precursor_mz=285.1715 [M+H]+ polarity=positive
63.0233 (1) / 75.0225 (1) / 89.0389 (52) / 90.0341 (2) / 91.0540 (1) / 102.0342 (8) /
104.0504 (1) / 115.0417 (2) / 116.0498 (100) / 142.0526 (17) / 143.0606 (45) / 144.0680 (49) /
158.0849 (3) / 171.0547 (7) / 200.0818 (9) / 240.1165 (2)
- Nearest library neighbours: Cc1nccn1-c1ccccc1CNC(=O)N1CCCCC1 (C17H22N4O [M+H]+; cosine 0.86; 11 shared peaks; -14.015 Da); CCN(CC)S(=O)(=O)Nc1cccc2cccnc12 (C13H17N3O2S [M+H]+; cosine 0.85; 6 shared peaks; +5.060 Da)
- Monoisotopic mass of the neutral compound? 284.1637
- Top-ranked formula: C16H20N4O
- Proposed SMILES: CNCC1CCN(C(=O)c2ccc(-n3ccnc3)cc2)C1
- Instrument: Bruker timsTOF Pro 2
- Energy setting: 60 eV
- CCS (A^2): 174.7
